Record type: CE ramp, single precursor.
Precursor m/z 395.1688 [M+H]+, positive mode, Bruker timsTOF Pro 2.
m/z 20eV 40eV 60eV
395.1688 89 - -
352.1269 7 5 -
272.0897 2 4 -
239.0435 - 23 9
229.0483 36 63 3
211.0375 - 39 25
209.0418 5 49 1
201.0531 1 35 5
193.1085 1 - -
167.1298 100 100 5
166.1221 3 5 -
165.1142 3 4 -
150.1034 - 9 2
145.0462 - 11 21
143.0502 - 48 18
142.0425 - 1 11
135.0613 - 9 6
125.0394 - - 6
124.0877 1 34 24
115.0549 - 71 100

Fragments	229.0483 C11H8F3O2+; 211.0375 C11H6F3O+; 209.0418 C11H7F2O2+; 201.0531 C10H8F3O+; 145.0462 C7H7F2O+
Formula	C19H21F3N4O2
Smiles	Cn1cc(N2CCN(C(=O)C3CC3c3ccc(OC(F)(F)F)cc3)CC2)cn1
Name	1-(1-methyl-1H-pyrazol-4-yl)-4-[(1R,2R)-2-[4-(trifluoromethoxy)phenyl]cyclopropanecarbonyl]piperazine
